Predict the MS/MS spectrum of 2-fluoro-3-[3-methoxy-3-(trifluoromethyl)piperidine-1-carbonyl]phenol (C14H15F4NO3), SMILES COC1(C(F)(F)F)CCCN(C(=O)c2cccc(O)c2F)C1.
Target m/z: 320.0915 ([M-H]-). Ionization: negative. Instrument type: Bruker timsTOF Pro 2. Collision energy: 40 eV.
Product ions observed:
320.0924  100 [C14H14F4NO3-], 268.0603  53, 288.0661  45 [C13H10F4NO2-], 248.0535  24, 228.0469  23, 200.0524  14, 110.0177  12 [C6H3FO-], 208.0404  9
Collision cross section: 167.0
